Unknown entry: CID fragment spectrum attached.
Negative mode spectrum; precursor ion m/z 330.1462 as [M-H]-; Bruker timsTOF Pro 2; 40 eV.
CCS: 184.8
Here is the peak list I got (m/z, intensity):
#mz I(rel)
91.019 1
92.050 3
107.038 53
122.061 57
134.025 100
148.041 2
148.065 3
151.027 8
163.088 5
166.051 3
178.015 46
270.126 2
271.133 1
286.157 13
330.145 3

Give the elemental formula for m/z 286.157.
C16H20N3O2-
Mass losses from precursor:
CO2 (carbon dioxide) to 286.157
What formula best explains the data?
C17H21N3O4
Total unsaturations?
9
Groups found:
carboxylic acid; amide; methoxy; benzene ring; pyrazole
Record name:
2-methoxy-4-[3-(1,3,5-trimethyl-1H-pyrazol-4-yl)propanamido]benzoic acid
2D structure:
COc1cc(NC(=O)CCc2c(C)nn(C)c2C)ccc1C(=O)O
